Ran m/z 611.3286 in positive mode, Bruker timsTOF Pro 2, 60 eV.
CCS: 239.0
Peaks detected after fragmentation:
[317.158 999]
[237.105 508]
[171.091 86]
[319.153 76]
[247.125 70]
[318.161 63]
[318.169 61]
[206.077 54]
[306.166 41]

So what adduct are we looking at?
[2M+Na]+
Uncharged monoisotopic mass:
294.1692
Based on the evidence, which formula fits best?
C14H22N4O3
Determine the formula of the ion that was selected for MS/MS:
C28H44N8NaO6+
Formula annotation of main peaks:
317.158 C14H22N4NaO3+
What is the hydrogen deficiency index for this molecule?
6
Structure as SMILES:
CCC1OCCCC1C(=O)Nc1cnn(CC(=O)NC)c1
What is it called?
2-ethyl-N-{1-[(methylcarbamoyl)methyl]-1H-pyrazol-4-yl}oxane-3-carboxamide
